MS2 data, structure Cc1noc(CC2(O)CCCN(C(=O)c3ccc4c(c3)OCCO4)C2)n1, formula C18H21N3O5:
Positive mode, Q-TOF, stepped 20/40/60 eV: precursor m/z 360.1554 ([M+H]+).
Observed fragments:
+++ [> 30 %]: 163.0402
++ [5–30 %]: 135.0446 107.0131 360.1557 180.1138
CCS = 184.4
